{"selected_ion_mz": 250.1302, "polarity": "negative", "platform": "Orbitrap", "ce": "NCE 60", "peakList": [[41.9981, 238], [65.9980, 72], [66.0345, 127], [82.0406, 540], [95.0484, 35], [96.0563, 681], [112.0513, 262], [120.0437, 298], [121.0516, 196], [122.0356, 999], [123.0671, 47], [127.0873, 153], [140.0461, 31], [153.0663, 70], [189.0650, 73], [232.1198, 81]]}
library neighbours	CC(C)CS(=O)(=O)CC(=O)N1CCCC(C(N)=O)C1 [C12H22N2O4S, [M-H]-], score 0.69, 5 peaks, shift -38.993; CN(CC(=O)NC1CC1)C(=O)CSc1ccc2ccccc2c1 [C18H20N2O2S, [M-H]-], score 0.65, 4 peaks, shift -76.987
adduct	[M-H]-
formula	C11H17N5O2
fragments	122.0356 C5H4N3O-; 120.0437 C5H4N4-; 112.0513 C4H6N3O-; 96.0563 C4H6N3-; 82.0406 C3H4N3-
diagnostic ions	41.9981 = cyanate
smiles	Cc1nc(CC(=O)N2CCCCC2C(N)=O)n[nH]1
